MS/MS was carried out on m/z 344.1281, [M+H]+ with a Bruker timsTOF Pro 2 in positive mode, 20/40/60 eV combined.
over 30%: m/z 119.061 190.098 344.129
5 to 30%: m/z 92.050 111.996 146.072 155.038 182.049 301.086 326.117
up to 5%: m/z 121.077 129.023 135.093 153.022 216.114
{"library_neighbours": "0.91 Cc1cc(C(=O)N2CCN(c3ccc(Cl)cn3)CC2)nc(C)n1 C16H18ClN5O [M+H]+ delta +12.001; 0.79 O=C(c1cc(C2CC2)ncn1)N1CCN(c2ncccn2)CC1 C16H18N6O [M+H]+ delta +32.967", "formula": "C17H18ClN5O", "fragments": "301.086 C15H14ClN4O+; 190.098 C10H12N3O+; 155.038 C7H8ClN2+; 146.072 C8H8N3+; 119.061 C7H7N2+", "rdbe": "11", "smiles": "O=C(c1ccnc(C2CC2)n1)N1CCN(c2ccc(Cl)cn2)CC1"}
